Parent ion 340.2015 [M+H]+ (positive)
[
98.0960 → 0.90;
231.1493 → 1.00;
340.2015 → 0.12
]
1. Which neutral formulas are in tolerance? C12H29N5O4S (+0.6 ppm), C20H25N3O2 (-1.3 ppm), C12H27ClFN7O (-2.2 ppm); 14 CHNOPSFCl formulas within 5 ppm
2. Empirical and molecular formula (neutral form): C20H25N3O2
3. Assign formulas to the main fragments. 231.1493 C14H19N2O+, 98.0960 C6H12N+
4. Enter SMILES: Cc1cccnc1OCC1CCN(C(=O)NCc2ccccc2)CC1
5. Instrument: Orbitrap ID-X
6. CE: NCE 15%
